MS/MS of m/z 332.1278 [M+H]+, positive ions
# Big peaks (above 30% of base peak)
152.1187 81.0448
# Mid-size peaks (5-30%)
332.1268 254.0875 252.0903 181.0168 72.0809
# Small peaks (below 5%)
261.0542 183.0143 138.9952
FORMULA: C16H18ClN5O
PRECURSOR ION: C16H19ClN5O+
SMILES: CC(C)N(Cc1c[nH]cn1)Cc1nnc(-c2ccccc2Cl)o1
NAME: {[5-(2-chlorophenyl)-1,3,4-oxadiazol-2-yl]methyl}[(1H-imidazol-4-yl)methyl](propan-2-yl)amine
INSTRUMENT: Bruker timsTOF Pro 2
COLLISION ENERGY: stepped 20/40/60 eV
CCS: 182.4
